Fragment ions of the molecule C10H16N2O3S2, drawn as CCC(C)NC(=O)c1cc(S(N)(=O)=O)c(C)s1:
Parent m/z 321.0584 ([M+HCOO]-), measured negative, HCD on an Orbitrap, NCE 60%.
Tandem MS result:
Abundant (30-100%): 79.981 [H2NO2S-],175.984 [C5H6NO2S2-]
Less abundant (5-30%): 61.970 [NOS-],77.965 [NO2S-],78.973 [HNO2S-],112.022 [C5H6NS-]
Low abundance (0-5%): 44.998,63.962 [O2S-]
